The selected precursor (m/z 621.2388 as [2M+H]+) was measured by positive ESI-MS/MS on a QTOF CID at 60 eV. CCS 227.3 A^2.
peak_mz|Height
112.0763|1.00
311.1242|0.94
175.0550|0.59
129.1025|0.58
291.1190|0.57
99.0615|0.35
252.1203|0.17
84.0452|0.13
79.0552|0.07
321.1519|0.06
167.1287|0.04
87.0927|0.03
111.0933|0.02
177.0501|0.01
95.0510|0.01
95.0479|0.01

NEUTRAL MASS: 310.1163
FORMULA: C12H20F2N2O3S
GROUPS: lactam; sulfonamide
SMILES: CCN1CC(NS(=O)(=O)CC2CCCC2(F)F)CC1=O
NAME: 1-(2,2-difluorocyclopentyl)-N-(1-ethyl-5-oxopyrrolidin-3-yl)methanesulfonamide
